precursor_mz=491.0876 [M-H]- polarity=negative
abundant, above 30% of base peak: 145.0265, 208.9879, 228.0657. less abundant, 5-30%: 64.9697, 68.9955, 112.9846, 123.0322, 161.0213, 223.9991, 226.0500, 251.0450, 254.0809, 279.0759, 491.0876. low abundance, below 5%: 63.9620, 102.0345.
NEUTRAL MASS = 492.0967
FORMULA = C23H19F3N2O5S
FRAGMENTS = 123.0322 C6H5NO2-, 102.0345 C7H4N-, 68.9955 CF3-, 64.9697 HO2S-, 63.9620 O2S-
SMILES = O=C(Nc1ccc2c(c1)OCCO2)c1ccc(CNS(=O)(=O)c2cccc(C(F)(F)F)c2)cc1
INSTRUMENT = Orbitrap ID-X, MSn scans merged into one pseudo-MS2
COLLISION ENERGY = NCE 20/40/45/60 merged
